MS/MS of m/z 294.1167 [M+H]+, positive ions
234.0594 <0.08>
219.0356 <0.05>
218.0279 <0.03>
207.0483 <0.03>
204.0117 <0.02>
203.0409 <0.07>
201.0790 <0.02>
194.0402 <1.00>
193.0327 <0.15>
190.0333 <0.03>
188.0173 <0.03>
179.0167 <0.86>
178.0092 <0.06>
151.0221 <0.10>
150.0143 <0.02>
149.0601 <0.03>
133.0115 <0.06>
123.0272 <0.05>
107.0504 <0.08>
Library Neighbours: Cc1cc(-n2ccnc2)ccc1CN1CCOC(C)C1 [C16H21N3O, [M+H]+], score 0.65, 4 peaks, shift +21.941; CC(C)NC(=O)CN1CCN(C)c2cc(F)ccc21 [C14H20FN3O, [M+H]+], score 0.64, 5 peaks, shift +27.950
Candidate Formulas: C15H19NO3S (+2.9 ppm), C8H19F3N3O3P (-7.5 ppm), C12H23NO3S2 (-8.6 ppm); 25 CHNOPSFCl formulas within 10 ppm
Formula: C15H19NO3S
Fragments: 234.0594 C12H12NO2S+; 219.0356 C11H9NO2S+; 218.0279 C11H8NO2S+; 203.0409 C11H9NOS+; 190.0333 C10H8NOS+; 188.0173 C10H6NOS+; 107.0504 C7H7O+
Smiles: COc1ccc(-c2csc(COC(C)C)n2)cc1OC
Instrument: Bruker timsTOF Pro 2
Collision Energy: 40 eV
Ccs: 171.5
